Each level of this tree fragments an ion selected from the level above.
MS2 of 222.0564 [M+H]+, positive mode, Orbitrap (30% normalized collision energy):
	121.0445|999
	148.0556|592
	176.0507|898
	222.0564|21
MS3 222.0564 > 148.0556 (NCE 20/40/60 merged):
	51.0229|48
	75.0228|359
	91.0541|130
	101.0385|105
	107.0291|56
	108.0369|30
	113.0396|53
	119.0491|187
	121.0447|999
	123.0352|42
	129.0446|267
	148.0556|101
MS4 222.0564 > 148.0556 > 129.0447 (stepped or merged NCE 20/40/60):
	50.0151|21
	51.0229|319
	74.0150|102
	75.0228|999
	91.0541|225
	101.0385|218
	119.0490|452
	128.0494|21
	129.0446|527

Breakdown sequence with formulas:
C11H9FNO3+ -(C2H2O3)-> C9H7FN+
Question: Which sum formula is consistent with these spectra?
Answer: C11H8FNO3
Question: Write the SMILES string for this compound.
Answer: c1cc(F)ccc1-c1nc(CC(=O)O)co1
